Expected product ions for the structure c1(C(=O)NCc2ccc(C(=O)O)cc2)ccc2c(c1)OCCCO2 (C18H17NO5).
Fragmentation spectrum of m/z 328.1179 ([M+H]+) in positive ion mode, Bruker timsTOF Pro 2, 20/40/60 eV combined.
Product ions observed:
  77.0396; 102 "C6H5+"
  107.0499; 607 "C7H7O+"
  123.0450; 52 "C7H7O2+"
  135.0450; 677 "C8H7O2+"
  151.0762; 79 "C9H11O2+"
  177.0558; 189 "C10H9O3+"
  178.0528; 43 "C9H8NO3+"
  310.1073; 49 "C18H16NO4+"
  328.1183; 1000 "C18H18NO5+"
